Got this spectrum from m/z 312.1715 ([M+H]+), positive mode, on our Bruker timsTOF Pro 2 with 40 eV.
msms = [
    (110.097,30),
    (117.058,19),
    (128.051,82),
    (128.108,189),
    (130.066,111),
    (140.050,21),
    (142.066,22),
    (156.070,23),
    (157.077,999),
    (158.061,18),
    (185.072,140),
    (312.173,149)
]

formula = C18H21N3O2
smiles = O=C(Cc1cnn(-c2ccccc2)c1)N1CCOC2CCCC21
name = 1-{octahydrocyclopenta[b][1,4]oxazin-4-yl}-2-(1-phenyl-1H-pyrazol-4-yl)ethan-1-one
